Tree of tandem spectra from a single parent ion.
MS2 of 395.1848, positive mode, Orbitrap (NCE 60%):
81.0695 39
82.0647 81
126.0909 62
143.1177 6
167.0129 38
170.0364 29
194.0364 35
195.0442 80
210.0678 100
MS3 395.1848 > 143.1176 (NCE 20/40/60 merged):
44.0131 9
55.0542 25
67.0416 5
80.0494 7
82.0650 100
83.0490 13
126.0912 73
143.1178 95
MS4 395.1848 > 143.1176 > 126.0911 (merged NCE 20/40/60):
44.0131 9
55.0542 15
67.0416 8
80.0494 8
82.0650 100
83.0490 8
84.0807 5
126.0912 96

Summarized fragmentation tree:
C19H28ClN4O3+ -(C12H13ClN2O2)-> C7H15N2O+ -(H3N)-> C7H12NO+
adduct: [M+H]+
formula: C19H27ClN4O3
smiles: COc1ccc(Cl)cc1N1CCC(NC(=O)N2CCC(CC(N)=O)CC2)C1
